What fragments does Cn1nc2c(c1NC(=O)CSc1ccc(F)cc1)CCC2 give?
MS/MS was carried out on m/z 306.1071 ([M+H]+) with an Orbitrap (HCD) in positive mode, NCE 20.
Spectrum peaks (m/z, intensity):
m/z | abundance | ion
:--- | :--- | :---
138.1021 | 12 | C7H12N3+
306.1070 | 100 | C15H17FN3OS+
